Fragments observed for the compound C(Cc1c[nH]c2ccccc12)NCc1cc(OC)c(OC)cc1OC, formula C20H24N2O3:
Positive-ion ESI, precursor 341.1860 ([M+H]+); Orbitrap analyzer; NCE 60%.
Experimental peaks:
[65.039:2]
[78.046:4]
[79.054:3]
[80.062:4]
[91.054:7]
[107.049:5]
[108.057:8]
[121.028:6]
[136.052:40]
[138.068:4]
[151.075:100]
[153.091:4]
[181.086:40]
